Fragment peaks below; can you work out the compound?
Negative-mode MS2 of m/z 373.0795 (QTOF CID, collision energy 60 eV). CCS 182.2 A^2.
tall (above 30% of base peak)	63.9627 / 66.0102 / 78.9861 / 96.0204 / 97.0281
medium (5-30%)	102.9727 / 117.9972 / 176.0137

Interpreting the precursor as [M-H]- gives M = 373.0795 + 1.0073, i.e. 374.0868 Da.
Elemental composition C14H16F2N4O4S (+2.0 ppm, RDBE 8), picked from 155 formulas within 10 ppm.
Observed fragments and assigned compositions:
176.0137 C4H6N3O3S-, loss of C10H9F2NO
96.0204 C3H2N3O-, loss of C11H13F2NO3S
78.9861 CH3O2S-, loss of C13H12F2N4O2
66.0102 C2N3-, loss of C12H15F2NO4S
63.9627 O2S-, loss of C14H15F2N4O2
Here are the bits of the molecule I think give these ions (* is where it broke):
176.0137 *Nc1nc(CS(C)(=O)=O)no1
96.0204 *Cc1noc(N*)n1
78.9861 *S(C)(=O)=O
Hence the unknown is CC(CNC(=O)Nc1nc(CS(C)(=O)=O)no1)c1ccc(F)cc1F, corresponding to C14H16F2N4O4S.
